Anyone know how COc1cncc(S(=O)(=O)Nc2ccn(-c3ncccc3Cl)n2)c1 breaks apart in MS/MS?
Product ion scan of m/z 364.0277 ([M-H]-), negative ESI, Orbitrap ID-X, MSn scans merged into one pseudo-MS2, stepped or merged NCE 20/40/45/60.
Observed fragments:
strong (>30%): 364.028 [C14H11ClN5O3S-] 108.045 [C6H6NO-] 93.022
medium (5-30%): 172.007 [C6H6NO3S-] 94.030 [C5H4NO-] 81.022 78.035 [C5H4N-]
weak (<5%): 193.028 [C8H6ClN4-] 157.051 [C8H5N4-] 109.017 66.035 [C4H4N-]
